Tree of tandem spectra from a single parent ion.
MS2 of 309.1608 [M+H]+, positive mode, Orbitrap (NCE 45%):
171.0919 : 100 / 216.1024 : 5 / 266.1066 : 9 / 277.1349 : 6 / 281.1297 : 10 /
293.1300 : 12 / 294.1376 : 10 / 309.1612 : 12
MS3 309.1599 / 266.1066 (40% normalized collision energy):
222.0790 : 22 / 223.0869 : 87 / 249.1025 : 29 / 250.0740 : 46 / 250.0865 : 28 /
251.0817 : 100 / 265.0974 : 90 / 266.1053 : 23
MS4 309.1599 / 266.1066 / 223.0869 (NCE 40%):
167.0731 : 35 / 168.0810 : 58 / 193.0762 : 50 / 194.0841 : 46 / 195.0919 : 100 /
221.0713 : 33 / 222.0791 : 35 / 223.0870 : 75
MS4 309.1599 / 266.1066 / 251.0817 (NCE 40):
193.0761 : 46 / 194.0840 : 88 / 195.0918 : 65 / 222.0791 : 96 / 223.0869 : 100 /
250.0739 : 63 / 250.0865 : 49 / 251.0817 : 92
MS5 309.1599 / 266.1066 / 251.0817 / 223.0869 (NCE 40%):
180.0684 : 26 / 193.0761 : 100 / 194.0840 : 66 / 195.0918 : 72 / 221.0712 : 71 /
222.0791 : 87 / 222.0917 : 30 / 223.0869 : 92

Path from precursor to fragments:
C19H21N2O2+, minus C3H7 gives C16H14N2O2+, minus C2H3O gives C14H11N2O+
C19H21N2O2+, minus C3H7 gives C16H14N2O2+, minus CH3 gives C15H11N2O2+, minus CO gives C14H11N2O+
Q: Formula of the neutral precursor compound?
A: C19H20N2O2
Q: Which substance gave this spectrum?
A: Gts-21
Q: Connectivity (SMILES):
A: COc1ccc(C=C2CCCN=C2c2cccnc2)c(OC)c1
